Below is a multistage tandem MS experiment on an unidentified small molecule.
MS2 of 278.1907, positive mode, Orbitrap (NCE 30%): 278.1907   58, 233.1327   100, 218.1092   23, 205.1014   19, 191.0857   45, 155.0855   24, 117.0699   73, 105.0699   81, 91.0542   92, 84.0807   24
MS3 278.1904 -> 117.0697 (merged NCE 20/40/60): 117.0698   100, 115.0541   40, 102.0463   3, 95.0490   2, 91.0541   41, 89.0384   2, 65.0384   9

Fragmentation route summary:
C20H24N+ -(C11H15N)-> C9H9+
1. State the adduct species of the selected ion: [M+H]+
2. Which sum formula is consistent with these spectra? C20H23N
3. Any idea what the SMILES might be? CN(C)CCC=C1c2ccccc2CCc2ccccc21
4. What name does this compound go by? amitriptyline
